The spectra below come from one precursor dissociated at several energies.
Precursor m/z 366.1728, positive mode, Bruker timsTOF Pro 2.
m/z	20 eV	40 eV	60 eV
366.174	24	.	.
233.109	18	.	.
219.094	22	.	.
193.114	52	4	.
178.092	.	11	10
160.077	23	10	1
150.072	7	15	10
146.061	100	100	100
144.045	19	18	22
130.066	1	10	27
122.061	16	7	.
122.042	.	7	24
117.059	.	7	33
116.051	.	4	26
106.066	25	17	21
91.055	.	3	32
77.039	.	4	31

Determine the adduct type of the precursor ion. [M+H]+
Fragmentation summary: 219.094 C12H12FN2O+, 193.114 C11H14FN2+, 178.092 C10H11FN2+, 150.072 C9H9FN+, 122.042 C7H5FN+, 77.039 C6H5+
Predicted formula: C20H20FN5O
Please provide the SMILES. CC1CN(c2cccc(F)c2)CCN1C(=O)c1cn(-c2ccccc2)nn1
